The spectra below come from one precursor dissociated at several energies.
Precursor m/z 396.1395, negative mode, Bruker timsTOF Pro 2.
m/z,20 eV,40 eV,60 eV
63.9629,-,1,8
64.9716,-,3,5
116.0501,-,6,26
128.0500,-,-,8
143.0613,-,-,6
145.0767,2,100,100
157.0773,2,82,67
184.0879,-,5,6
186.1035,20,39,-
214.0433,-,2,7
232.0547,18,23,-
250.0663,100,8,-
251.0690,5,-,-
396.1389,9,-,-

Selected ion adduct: [M-H]-
Fragment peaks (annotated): 232.0547 C11H10N3OS-, 186.1035 C11H12N3-, 157.0773 C10H9N2-, 145.0767 C9H9N2-
Neutral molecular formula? C21H23N3O3S
SMILES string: Cc1nn(-c2ccccc2)cc1CNS(=O)(=O)CCc1ccc2c(c1)CCO2
